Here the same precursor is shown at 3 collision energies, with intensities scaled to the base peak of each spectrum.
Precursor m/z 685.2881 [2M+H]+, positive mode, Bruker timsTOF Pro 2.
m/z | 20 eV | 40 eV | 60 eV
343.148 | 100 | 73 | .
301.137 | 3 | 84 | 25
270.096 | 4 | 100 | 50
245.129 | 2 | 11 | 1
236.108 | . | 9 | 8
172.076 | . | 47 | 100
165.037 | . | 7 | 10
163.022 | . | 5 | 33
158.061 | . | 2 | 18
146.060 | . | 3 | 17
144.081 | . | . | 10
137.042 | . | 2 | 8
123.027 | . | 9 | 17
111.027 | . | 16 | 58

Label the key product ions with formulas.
301.137 C17H21N2OS+, 270.096 C16H16NOS+, 245.129 C14H17N2O2+, 172.076 C11H10NO+, 163.022 C9H7OS+, 158.061 C10H8NO+, 146.060 C9H8NO+, 123.027 C7H7S+
Deduce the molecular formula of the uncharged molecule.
C19H22N2O2S
Resolved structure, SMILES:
CC(=O)N(C)Cc1cccc(NC(=O)C2CC2c2ccc(C)s2)c1
